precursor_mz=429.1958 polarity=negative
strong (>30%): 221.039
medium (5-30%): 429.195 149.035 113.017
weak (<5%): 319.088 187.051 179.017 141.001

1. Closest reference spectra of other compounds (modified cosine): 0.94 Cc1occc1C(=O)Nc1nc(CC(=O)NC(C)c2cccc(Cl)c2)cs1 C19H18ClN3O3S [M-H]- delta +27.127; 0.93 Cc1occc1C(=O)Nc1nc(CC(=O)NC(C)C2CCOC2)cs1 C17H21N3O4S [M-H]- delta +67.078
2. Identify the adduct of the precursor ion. [M-H]-
3. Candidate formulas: C22H30N4O3S (-1.8 ppm), C14H29ClF2N8O3 (+2.7 ppm), C12H31N8O7P (-5.2 ppm); 134 CHNOPSFCl formulas within 10 ppm
4. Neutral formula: C22H30N4O3S
5. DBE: 10
6. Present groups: amide; tertiary amine; furan; thiazole
7. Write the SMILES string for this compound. CC(C)(C)C1=CCN(CCNC(=O)Cc2csc(NC(=O)c3ccoc3C)n2)CC1
8. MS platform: Bruker timsTOF Pro 2
9. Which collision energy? 40 eV
10. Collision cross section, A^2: 200.6
